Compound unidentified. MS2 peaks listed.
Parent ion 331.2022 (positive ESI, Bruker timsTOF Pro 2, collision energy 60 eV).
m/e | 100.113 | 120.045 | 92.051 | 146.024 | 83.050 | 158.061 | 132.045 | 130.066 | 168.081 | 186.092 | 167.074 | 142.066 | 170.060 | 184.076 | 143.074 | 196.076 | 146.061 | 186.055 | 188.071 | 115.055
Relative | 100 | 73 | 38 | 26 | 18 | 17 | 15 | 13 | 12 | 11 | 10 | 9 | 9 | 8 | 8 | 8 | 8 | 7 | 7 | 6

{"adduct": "[M+H]+", "formula": "C19H26N2O3", "smiles": "CC1CCN(C(=O)c2ccccc2NC(=O)C2CCOCC2)CC1"}
